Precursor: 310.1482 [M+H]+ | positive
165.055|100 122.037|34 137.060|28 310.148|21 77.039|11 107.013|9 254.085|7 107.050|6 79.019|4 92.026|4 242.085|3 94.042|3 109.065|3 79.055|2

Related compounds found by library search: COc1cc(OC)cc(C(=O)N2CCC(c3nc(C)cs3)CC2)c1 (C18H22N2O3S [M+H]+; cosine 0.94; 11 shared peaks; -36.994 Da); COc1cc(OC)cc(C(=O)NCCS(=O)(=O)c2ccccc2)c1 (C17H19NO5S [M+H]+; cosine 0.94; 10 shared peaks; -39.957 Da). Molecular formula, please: C16H23NO3S. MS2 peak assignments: 254.085 C12H16NO3S+, 165.055 C9H9O3+, 137.060 C8H9O2+, 122.037 C7H6O2+, 77.039 C6H5+. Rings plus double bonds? 6. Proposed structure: COc1cc(OC)cc(C(=O)N2CCSC(C)(C)CC2)c1. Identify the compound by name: 4-(3,5-dimethoxybenzoyl)-7,7-dimethyl-1,4-thiazepane. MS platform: Bruker timsTOF Pro 2. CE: 20/40/60 eV combined. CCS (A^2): 174.6.
